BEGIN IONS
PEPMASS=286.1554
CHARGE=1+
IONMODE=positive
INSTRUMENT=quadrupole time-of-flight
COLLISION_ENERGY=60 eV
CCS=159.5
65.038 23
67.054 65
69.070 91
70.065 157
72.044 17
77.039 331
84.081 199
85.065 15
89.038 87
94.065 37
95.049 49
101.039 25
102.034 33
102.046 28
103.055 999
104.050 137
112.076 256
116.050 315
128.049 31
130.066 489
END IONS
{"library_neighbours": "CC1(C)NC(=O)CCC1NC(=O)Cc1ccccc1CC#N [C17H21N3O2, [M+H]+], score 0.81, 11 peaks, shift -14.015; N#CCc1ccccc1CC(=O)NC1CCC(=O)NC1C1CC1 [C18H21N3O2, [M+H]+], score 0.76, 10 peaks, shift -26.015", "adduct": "[M+H]+", "neutral_mass": "285.1477", "candidate_formulas": "C16H19N3O2 (+1.4 ppm), C11H19F4N3O (+6.0 ppm), C10H24ClN3O4 (+9.1 ppm), C9H24N3O5P (+9.7 ppm); 22 CHNOPSFCl formulas within 10 ppm", "formula": "C16H19N3O2", "precursor_ion": "C16H20N3O2+", "fragments": "130.066 C9H8N+; 103.055 C8H7+; 77.039 C6H5+", "groups": "amide; lactam; nitrile; benzene ring", "smiles": "CC1NC(=O)CCC1NC(=O)CCc1ccc(C#N)cc1"}
